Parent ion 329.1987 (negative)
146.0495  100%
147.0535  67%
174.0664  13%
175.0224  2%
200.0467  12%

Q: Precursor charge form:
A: [M-H]-
Q: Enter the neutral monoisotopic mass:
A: 330.2056
Q: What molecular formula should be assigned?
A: C18H26N4O2
Q: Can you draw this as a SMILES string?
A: c12ccc(CC(=O)NC(C)CN3CCC(C)CC3)cc1[nH]c(=O)[nH]2
Q: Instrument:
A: Bruker timsTOF Pro 2
Q: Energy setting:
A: 60 eV
Q: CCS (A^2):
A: 179.1
